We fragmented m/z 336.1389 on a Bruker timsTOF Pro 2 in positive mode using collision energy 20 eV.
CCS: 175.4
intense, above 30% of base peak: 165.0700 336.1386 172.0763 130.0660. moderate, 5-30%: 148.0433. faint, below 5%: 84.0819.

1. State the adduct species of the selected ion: [M+H]+
2. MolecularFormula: C16H21N3O3S
3. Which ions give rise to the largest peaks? 172.0763 C11H10NO+; 148.0433 C5H10NO2S+; 130.0660 C9H8N+; 84.0819 C5H10N+
4. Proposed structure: NS(=O)(=O)C1CCCN(C(=O)CCc2ccc3[nH]ccc3c2)C1
